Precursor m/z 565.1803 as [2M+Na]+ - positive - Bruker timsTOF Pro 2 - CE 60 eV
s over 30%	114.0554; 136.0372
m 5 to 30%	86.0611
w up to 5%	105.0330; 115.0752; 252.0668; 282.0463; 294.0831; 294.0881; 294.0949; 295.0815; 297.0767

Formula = C14H13N3O3
Fragments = 86.0611 C4H8NO+
Smiles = CC(=O)N(C)Cc1nc(-c2cc3ccccc3o2)no1
Name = N-{[3-(1-benzofuran-2-yl)-1,2,4-oxadiazol-5-yl]methyl}-N-methylacetamide
